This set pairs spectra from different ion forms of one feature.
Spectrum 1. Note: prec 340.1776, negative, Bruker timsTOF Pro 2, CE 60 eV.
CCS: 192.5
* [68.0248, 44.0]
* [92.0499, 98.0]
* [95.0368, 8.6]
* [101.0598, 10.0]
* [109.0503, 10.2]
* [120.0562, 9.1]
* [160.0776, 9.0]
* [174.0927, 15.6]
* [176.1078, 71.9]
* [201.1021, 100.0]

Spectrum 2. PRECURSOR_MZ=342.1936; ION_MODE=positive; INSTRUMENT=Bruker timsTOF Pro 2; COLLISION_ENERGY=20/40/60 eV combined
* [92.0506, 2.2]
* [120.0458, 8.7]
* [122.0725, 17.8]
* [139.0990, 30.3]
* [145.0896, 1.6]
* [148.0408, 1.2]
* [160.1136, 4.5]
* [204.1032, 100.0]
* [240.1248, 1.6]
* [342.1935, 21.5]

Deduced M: 341.1849 from 340.1776 as [M-H]-, 341.1863 from 342.1936 as [M+H]+.
formula: C18H23N5O2
fragments: from the [M+H]+ precursor, 204.1032 C12H14NO2+; 160.1136 C11H14N+; 139.0990 C6H11N4+; 122.0725 C6H8N3+; 120.0458 C7H6NO+
smiles: CC(C)(C)C(=O)Nc1ccccc1C(=O)NC1CCCn2ncnc21
